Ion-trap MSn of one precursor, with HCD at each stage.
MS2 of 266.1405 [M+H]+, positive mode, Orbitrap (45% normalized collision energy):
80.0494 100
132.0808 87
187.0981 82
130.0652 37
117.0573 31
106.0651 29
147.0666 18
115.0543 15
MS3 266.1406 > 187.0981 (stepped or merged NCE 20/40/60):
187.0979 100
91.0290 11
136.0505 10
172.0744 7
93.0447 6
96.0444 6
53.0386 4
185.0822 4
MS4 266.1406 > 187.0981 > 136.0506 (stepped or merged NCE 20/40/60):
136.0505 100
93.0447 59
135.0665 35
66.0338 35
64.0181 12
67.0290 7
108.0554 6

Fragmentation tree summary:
C15H16N5+ -(C5H5N)-> C10H11N4+
What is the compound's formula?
C15H15N5
What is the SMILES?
Cc1cc(C#N)nc(N2CCCC2c2cccnc2)n1
